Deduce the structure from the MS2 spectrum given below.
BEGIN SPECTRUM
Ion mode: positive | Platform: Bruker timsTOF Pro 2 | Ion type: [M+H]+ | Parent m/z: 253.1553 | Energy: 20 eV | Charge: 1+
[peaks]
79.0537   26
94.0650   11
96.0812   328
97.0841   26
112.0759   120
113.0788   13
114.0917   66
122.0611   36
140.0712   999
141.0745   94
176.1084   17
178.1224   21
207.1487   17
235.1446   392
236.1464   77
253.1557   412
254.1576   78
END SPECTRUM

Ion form [M+H]+; neutral M computed as 253.1553 - 1.0073 = 252.1480.
Exam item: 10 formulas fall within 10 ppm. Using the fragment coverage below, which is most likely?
C13H20N2O3 +2.5 ppm, 84%
C8H21ClN6O +5.9 ppm, 22%
C7H21N6O2P +6.6 ppm, 43%
C11H17FN6 -7.3 ppm, 17%
Fragment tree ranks C13H20N2O3 first (+2.5 ppm, RDBE 5).
Fragment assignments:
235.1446 C13H19N2O2+, loss of water (H2O)
140.0712 C7H10NO2+, loss of C6H11NO
122.0611 C7H8NO+, loss of C6H13NO2
114.0917 C6H12NO+, loss of C7H9NO2
112.0759 C6H10NO+, loss of C7H11NO2
96.0812 C6H10N+, loss of C7H11NO3
Putative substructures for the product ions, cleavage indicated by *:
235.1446 *C1(C2CC2)CN(C(=O)C2CCN(C)C(=O)C2)C1
122.0611 *C(=O)N1CC(*)(C2CC2)C1
96.0812 *N1CC(*)(C2CC2)C1
Output: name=4-(3-cyclopropyl-3-hydroxyazetidine-1-carbonyl)-1-methylpiperidin-2-one; formula=C13H20N2O3; smiles=O=C1CC(C(=O)N2CC(O)(C3CC3)C2)CCN1C
